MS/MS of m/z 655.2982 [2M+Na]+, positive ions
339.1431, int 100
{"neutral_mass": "316.1535", "formula": "C16H20N4O3", "instrument": "Bruker timsTOF Pro 2", "collision_energy": "20 eV", "ccs": "241.0"}
